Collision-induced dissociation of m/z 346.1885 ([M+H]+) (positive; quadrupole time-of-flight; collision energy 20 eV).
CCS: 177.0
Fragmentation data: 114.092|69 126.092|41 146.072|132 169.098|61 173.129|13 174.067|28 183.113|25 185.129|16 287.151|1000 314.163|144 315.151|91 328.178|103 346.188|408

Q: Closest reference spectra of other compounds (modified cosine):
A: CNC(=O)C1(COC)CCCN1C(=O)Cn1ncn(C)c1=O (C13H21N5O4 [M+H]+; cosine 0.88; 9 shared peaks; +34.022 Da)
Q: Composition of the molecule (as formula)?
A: C17H23N5O3
Q: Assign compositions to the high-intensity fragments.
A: 328.178 C17H22N5O2+; 314.163 C16H20N5O2+; 287.151 C15H19N4O2+; 169.098 C8H13N2O2+; 146.072 C8H8N3+; 126.092 C7H12NO+; 114.092 C6H12NO+
Q: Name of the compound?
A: 2-(methoxymethyl)-N-methyl-1-(2-{3-methyl-1H-pyrazolo[3,4-b]pyridin-1-yl}acetyl)pyrrolidine-2-carboxamide
Q: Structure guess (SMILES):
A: c1ccc2c(C)nn(CC(=O)N3CCCC3(COC)C(=O)NC)c2n1
